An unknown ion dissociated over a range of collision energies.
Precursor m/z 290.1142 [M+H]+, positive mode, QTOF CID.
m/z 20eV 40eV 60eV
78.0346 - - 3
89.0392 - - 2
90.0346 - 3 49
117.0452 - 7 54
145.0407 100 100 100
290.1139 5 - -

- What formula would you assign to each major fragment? 145.0407 C8H5N2O+; 117.0452 C7H5N2+; 90.0346 C6H4N+
- Elemental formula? C14H15N3O4
- Connectivity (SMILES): O=C(O)CC1CN(C(=O)c2cnn3ccccc23)CCO1
- Name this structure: 2-(4-{pyrazolo[1,5-a]pyridine-3-carbonyl}morpholin-2-yl)acetic acid
